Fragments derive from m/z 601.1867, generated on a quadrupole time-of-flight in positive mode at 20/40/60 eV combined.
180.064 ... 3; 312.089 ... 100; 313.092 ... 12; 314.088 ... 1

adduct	[2M+Na]+
formula	C12H19NO5S
groups	carboxylic acid, amide, sulfone, pyrrolidine
smiles	O=C(O)C1CCN(C(=O)CS(=O)(=O)C2CCCC2)C1
